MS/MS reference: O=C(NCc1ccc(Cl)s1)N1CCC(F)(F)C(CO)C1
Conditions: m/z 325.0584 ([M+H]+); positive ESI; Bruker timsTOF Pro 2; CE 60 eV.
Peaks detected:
strong (>30%): 130.9720
medium (5-30%): 114.0720 [C6H9FN+] 87.0002 85.0455 [C5H6F+] 78.9411
weak (<5%): 128.0511 [C6H7FNO+] 106.0466 [C4H6F2N+] 96.0035 94.9956 [C5H3S+] 94.0659
CCS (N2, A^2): 168.3
